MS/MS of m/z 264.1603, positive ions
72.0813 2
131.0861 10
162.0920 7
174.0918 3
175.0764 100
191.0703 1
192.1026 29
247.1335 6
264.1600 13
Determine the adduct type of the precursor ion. [M+H]+. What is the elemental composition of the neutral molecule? C15H21NO3. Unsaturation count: 6. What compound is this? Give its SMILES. c1ccc(C2CCOC2)cc1C(=O)NC(C)(C)CO. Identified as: N-(1-hydroxy-2-methylpropan-2-yl)-3-(oxolan-3-yl)benzamide. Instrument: Bruker timsTOF Pro 2. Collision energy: 20 eV. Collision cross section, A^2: 164.5.
